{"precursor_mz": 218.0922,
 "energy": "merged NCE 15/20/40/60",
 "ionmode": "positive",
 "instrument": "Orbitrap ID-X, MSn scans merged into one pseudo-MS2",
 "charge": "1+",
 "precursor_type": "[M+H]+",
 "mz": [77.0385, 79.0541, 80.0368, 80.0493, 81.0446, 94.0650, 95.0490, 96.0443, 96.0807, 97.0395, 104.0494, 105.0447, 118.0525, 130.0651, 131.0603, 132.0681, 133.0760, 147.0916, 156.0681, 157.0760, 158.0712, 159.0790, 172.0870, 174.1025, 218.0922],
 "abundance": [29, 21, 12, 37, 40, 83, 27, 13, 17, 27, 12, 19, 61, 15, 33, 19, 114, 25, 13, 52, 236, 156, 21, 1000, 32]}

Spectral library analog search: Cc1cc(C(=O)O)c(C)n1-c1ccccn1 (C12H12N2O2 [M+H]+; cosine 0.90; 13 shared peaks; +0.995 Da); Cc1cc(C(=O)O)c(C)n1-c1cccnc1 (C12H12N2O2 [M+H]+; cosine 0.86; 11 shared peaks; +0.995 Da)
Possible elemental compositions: C11H11N3O2 (-0.9 ppm), C8H15ClF3N (+1.9 ppm), C6H12ClN7 (+3.0 ppm)
Best-fit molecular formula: C11H11N3O2
Functional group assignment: carboxylic acid; pyrimidine
Can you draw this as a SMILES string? Cc1cc(C(=O)O)c(C)n1-c1ncccn1
